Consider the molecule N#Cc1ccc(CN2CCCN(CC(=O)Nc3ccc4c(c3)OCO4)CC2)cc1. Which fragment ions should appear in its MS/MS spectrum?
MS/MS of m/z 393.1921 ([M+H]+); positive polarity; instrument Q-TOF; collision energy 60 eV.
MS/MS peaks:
dominant (> 30 %) | 116.0504 [C8H6N+]
intermediate (5–30 %) | 159.0923 [C10H11N2+] / 150.0559 [C8H8NO2+] / 130.0665 [C9H8N+] / 89.0388 [C7H5+] / 84.0811 [C5H10N+] / 82.0655 [C5H8N+]
minor (≤ 5 %) | 70.0655 [C4H8N+]
